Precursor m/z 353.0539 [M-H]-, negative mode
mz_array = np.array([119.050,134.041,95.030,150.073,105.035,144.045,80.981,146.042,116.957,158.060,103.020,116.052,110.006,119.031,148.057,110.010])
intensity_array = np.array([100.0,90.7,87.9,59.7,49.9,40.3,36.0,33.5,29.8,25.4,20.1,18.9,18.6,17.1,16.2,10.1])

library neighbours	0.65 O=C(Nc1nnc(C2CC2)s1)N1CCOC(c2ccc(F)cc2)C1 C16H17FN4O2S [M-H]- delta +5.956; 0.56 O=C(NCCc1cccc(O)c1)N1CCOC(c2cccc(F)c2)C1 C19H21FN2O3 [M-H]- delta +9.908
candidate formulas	C16H13ClF6 (+0.5 ppm), C16H16ClFN2O2S (+1.9 ppm), C13H14N4O6S (-6.3 ppm), C13H20ClFN2O2S2 (-7.6 ppm); 143 CHNOPSFCl formulas within 10 ppm
formula	C16H16ClFN2O2S
fragments	150.073 C9H9FN-, 144.045 C9H6NO-, 134.041 C8H5FN-, 119.050 C8H7O-, 116.957 C4H2ClS-, 105.035 C7H5O-, 95.030 C6H4F-, 80.981 C4HS-
rdbe	9
smiles	O=C(NCc1ccc(Cl)s1)N1CCOC(c2ccc(F)cc2)C1
name	N-[(5-chlorothiophen-2-yl)methyl]-2-(4-fluorophenyl)morpholine-4-carboxamide
instrument	Bruker timsTOF Pro 2
collision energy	60 eV
ccs	182.4
